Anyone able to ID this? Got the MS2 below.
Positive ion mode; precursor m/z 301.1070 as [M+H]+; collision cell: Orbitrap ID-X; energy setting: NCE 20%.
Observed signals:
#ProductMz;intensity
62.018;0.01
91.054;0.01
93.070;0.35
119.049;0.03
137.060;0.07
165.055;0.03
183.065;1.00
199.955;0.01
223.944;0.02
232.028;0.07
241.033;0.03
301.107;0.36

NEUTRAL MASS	300.0998
FRAGMENTS	183.065 C9H11O4+; 137.060 C8H9O2+; 93.070 C7H9+
FORMULA	C17H16O5
SMILES	O=C(COC(=O)C1C2CC3OC(=O)C1C3C2)c1ccccc1
NAME	2-oxo-2-phenylethyl 2-oxohexahydro-2H-3,5-methanocyclopenta[b]furan-7-carboxylate
